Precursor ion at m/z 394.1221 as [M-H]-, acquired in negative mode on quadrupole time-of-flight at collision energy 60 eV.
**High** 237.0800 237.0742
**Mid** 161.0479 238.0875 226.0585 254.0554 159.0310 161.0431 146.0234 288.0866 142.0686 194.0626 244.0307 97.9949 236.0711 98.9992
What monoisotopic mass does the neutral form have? 395.1304. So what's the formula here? C21H21N3O3S. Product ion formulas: 238.0875 C15H12NO2-, 237.0800 C15H11NO2-, 97.9949 C3H2N2S-. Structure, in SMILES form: COc1cc2c(cc1OC)C(c1ccccc1)N(C(=O)Nc1nccs1)CC2.
